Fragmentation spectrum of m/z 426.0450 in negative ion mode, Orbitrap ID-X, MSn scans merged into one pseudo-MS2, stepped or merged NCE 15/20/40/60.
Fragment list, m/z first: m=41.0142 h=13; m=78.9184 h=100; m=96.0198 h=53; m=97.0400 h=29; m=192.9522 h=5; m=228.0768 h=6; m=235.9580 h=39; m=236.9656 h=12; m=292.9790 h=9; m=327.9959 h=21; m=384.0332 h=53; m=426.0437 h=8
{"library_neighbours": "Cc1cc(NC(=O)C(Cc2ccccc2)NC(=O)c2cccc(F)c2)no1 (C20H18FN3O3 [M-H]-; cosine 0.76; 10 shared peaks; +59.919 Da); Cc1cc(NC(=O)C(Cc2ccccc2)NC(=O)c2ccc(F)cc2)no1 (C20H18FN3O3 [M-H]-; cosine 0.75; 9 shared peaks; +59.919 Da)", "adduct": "[M-H]-", "formula": "C20H18BrN3O3", "fragments": "384.0332 C18H15BrN3O2-; 327.9959 C16H11BrNO2-; 235.9580 C9H5BrN2O-; 97.0400 C4H5N2O-; 78.9184 Br-", "smiles": "Cc1cc(NC(=O)C(Cc2ccccc2)NC(=O)c2cccc(Br)c2)no1"}
